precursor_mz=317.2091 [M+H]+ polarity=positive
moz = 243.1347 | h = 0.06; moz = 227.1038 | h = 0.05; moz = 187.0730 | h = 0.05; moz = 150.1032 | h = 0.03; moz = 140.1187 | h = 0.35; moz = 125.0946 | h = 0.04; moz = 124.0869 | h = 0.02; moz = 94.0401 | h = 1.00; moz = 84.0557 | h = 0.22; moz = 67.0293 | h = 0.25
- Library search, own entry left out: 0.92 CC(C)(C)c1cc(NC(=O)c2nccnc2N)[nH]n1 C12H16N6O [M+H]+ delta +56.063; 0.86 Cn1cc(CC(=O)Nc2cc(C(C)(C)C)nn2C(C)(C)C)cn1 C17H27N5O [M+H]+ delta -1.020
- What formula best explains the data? C16H24N6O
- formula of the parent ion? C16H25N6O+
- Any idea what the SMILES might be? CC(C)(C)c1cc(NC(=O)c2nccnc2N)n(C(C)(C)C)n1
- Which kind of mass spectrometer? Bruker timsTOF Pro 2
- Collision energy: 60 eV
- Collision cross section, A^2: 180.5
